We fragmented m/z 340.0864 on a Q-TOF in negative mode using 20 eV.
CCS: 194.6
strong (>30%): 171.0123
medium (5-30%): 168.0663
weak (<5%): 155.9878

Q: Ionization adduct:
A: [M-H]-
Q: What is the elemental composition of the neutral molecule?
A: C15H19NO6S
Q: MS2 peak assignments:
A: 171.0123 C7H7O3S-; 168.0663 C8H10NO3-
Q: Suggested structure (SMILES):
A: S(C)(=O)(=O)c1ccc(OCCC(=O)N2CCC(C(=O)O)C2)cc1
